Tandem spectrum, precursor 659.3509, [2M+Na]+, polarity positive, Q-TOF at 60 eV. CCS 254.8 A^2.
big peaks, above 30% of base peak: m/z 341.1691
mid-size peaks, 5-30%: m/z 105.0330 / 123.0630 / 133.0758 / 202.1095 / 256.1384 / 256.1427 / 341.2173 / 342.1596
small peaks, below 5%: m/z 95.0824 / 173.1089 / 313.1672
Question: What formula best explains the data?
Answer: C15H22N6O2
Question: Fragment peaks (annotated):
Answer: 256.1427 C13H19N3NaO+; 133.0758 C8H9N2+
Question: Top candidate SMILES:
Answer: CC(C)(C)c1cc(C(=O)N2CCC(O)(Cn3ccnn3)C2)[nH]n1
Question: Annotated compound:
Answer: 1-(3-tert-butyl-1H-pyrazole-5-carbonyl)-3-[(1H-1,2,3-triazol-1-yl)methyl]pyrrolidin-3-ol
